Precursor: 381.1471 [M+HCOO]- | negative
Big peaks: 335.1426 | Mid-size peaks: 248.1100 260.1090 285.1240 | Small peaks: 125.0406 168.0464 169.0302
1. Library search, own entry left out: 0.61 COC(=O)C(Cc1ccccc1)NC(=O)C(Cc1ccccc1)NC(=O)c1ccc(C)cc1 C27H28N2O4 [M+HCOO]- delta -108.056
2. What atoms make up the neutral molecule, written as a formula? C17H21FN2O4
3. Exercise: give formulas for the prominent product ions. 335.1426 C17H20FN2O4-; 285.1240 C16H17N2O3-; 260.1090 C15H15FNO2-; 248.1100 C14H15FNO2-; 168.0464 C8H7FNO2-
4. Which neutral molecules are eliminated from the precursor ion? CH2O2 (formic acid from the adduct) to 335.1426
5. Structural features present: amide, alcohol, benzene ring, pyrrolidine, aryl fluoride
6. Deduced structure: CNC(=O)C12CCOCC1CN(C(=O)c1ccc(CO)c(F)c1)C2
7. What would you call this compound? (3aR,7aR)-2-[3-fluoro-4-(hydroxymethyl)benzoyl]-N-methyl-octahydropyrano[3,4-c]pyrrole-7a-carboxamide
8. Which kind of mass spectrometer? Bruker timsTOF Pro 2
9. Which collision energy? stepped 20/40/60 eV
10. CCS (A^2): 182.6
